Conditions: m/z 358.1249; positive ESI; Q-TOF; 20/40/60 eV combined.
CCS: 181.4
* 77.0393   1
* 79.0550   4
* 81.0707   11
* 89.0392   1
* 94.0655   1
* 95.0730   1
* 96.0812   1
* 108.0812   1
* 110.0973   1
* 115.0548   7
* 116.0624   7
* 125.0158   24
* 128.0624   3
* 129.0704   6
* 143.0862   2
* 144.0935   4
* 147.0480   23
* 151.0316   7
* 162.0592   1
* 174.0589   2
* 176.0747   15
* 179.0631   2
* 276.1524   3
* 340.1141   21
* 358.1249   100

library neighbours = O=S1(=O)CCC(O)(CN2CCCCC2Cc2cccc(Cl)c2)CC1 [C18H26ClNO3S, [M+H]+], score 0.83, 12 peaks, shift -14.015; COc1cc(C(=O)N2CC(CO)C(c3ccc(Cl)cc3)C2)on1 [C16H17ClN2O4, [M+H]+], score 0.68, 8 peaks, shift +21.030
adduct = [M+H]+
formula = C17H24ClNO3S
precursor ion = C17H25ClNO3S+
fragments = 340.1141 C17H23ClNO2S+, 176.0747 C7H14NO2S+, 147.0480 C6H11O2S+, 125.0158 C7H6Cl+, 81.0707 C6H9+
groups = sulfone, alcohol, tertiary amine, benzene ring, piperidine, aryl chloride
smiles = C1CS(=O)(=O)CCC1(O)CN1CCCCC1c1cccc(Cl)c1
